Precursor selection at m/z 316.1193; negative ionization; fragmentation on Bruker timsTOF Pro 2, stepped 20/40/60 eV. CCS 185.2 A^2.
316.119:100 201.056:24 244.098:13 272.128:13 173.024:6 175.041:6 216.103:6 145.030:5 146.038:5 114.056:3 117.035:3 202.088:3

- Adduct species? [M-H]-
- Possible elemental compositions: C17H19NO5 (+0.8 ppm), C10H19N7O3S (-1.4 ppm), C10H24FN3O3S2 (+7.1 ppm), C12H23Cl2F2N3 (+9.0 ppm), C13H15N7O3 (+9.3 ppm); 46 CHNOPSFCl formulas within 10 ppm
- Which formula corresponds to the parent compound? C17H19NO5
- Formula, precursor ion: C17H18NO5-
- Which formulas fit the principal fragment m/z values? 272.128 C16H18NO3-; 244.098 C14H14NO3-; 201.056 C12H9O3-; 175.041 C10H7O3-; 173.024 C10H5O3-
- From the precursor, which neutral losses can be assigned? CO2 (carbon dioxide) to 272.128
- Predicted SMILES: O=C(O)C1CCCN1C(=O)C1CC1c1ccc2c(c1)OCCO2
- Name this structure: (2R)-1-[2-(2,3-dihydro-1,4-benzodioxin-6-yl)cyclopropanecarbonyl]pyrrolidine-2-carboxylic acid
